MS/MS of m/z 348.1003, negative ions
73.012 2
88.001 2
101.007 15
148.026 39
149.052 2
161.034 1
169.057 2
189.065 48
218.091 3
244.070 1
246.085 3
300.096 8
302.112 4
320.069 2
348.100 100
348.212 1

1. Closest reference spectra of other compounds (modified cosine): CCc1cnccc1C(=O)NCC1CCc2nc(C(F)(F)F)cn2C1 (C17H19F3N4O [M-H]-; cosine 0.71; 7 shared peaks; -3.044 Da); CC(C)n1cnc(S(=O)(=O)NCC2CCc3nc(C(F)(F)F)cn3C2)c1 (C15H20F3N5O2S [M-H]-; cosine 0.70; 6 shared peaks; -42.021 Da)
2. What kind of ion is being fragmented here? [M-H]-
3. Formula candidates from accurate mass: C14H18F3N3O2S (+1.1 ppm), C12H21ClN5O3P (+1.5 ppm), C16H25ClFNS2 (-7.2 ppm), C12H26ClFNO3PS (+9.2 ppm), C10H23NO10S (+9.5 ppm); 89 CHNOPSFCl formulas within 10 ppm
4. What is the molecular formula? C14H18F3N3O2S
5. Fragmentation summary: 302.112 C13H15F3N3O2-; 300.096 C13H13F3N3O2-; 218.091 C9H11F3N3-; 189.065 C8H8F3N2-; 101.007 C4H5OS-
6. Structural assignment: S1CCC(O)(C(=O)NCC2CCc3nc(C(F)(F)F)cn3C2)C1
7. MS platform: Bruker timsTOF Pro 2
8. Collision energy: 20/40/60 eV combined
9. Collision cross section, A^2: 180.7
